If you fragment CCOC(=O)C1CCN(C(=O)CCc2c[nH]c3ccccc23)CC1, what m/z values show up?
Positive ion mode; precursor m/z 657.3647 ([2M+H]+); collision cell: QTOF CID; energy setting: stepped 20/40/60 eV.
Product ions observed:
Small peaks at m/z 112.076 [C6H10NO+]; 200.128 [C10H18NO3+].
Mid-size peaks at m/z 172.077 [C11H10NO+].
Big peaks at m/z 130.066 [C9H8N+]; 158.117 [C8H16NO2+]; 329.186 [C19H25N2O3+].
Ion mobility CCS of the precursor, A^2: 263.1
